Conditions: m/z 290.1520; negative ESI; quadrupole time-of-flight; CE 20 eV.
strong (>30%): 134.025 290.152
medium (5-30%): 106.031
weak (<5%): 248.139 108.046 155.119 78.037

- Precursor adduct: [M-H]-
- Formula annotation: C15H21N3O3
- Formula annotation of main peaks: 134.025 C7H4NO2-, 106.031 C6H4NO-
- Proposed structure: c1cc(CC(=O)N2CCCCC2CNC(C)=O)ncc1O
